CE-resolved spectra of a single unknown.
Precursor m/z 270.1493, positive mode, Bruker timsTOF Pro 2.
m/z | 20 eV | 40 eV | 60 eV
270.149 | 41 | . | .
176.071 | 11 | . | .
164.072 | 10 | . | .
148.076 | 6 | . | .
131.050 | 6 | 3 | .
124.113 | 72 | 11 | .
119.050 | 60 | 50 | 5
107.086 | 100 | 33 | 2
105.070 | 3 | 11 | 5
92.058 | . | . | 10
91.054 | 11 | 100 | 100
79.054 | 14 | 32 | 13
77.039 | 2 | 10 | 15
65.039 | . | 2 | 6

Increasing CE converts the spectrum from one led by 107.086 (C8H11+) to one led by 91.054 (C7H7+).
Question: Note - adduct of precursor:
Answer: [M+H-H2O]+
Question: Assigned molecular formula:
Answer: C17H21NO3
Question: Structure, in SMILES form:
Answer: C1CC1(CNC(=O)C1COc2ccccc21)C1(O)CCC1
